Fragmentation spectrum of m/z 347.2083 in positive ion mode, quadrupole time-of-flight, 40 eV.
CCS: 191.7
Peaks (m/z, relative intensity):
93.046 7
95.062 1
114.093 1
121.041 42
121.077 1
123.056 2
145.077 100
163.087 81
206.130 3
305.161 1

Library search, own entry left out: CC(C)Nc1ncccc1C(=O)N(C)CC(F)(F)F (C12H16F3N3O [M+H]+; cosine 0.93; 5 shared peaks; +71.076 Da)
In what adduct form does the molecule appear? [M+H]+
Q: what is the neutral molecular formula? C18H26N4O3
What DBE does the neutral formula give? 8
Can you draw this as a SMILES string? CC(C)Nc1ncccc1C(=O)NC1CCN(C2CCOCC2)C1=O
